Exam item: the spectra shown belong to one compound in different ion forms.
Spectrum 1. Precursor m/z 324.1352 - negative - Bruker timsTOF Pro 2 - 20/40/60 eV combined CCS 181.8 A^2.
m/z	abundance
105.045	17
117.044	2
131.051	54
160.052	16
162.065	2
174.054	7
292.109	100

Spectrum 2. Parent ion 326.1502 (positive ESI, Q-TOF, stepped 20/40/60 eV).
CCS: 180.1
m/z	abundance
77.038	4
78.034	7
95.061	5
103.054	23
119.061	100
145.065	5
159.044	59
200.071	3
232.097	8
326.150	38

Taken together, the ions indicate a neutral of 325.1425 from 324.1352 as [M-H]-; 325.1429 from 326.1502 as [M+H]+.
Formula	C18H19N3O3
Fragments	from the [M-H]- precursor, 292.109 C17H14N3O2-, 174.054 C10H8NO2-, 160.052 C8H6N3O-, 131.051 C9H7O-, 105.045 C6H5N2-
Smiles	COC1CC(c2ncc[nH]2)N(C(=O)c2cc3cccc(C)c3o2)C1
